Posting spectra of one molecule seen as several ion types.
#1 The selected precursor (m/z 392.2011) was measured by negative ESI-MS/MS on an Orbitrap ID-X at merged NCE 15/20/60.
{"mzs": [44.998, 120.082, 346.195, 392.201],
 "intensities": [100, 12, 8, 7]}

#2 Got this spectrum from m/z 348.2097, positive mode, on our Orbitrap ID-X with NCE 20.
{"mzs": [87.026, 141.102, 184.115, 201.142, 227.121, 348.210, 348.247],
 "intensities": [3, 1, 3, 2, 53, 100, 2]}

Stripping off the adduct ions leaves 347.2029 from 392.2011 as [M+HCOO]-, 347.2024 from 348.2097 as [M+H]+.
Formula: C19H29N3OS
Fragments: from the [M+HCOO]- precursor, 346.195 C19H28N3OS-; 120.082 C8H10N-
Smiles: N(C(=O)NCC1CCN(C2CCSC2)CC1)c1ccc(C)c(C)c1
